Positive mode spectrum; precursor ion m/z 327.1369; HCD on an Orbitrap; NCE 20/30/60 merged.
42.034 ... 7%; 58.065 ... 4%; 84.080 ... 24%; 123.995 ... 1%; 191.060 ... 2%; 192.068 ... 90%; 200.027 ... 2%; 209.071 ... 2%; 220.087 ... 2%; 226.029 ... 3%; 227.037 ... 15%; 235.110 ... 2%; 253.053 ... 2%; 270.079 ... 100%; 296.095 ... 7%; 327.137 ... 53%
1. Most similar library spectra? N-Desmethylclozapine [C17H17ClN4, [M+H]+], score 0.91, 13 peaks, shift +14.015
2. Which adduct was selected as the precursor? [M+H]+
3. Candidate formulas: C14H24ClFO5 (0.0 ppm), C18H19ClN4 (-0.6 ppm), C9H23N6O3PS (+1.9 ppm), C14H20FN4O2P (-3.6 ppm); 27 CHNOPSFCl formulas within 5 ppm
4. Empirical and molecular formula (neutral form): C18H19ClN4
5. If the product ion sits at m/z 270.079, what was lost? C3H7N
6. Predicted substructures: tertiary amine; aniline nitrogen; benzene ring; piperazine; aryl chloride
7. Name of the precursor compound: clozapine
8. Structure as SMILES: CN1CCN(C2=Nc3cc(Cl)ccc3Nc3ccccc32)CC1
